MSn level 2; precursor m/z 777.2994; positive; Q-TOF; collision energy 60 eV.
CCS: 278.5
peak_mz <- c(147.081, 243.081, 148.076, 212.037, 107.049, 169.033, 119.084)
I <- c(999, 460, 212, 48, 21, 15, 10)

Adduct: [2M+H]+
Formula: C20H24N2O4S
Rdbe: 10
Smiles: CNS(=O)(=O)c1cc(C(=O)NC2CCCc3c(O)cccc32)cc(C)c1C
Name: N-(5-hydroxy-1,2,3,4-tetrahydronaphthalen-1-yl)-3,4-dimethyl-5-(methylsulfamoyl)benzamide
